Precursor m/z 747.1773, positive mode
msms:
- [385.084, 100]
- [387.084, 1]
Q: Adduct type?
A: [2M+Na]+
Q: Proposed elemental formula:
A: C17H18N2O5S
Q: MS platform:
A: Bruker timsTOF Pro 2
Q: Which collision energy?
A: 60 eV
Q: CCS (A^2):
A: 256.9
